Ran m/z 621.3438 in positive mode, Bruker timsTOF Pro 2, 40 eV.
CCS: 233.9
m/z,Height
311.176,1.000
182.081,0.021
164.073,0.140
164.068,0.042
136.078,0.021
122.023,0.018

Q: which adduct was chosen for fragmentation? [2M+H]+. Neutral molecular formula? C19H22N2O2. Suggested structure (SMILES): CCCOc1cccnc1C(=O)N1CCc2cc(C)c(C)cc21.
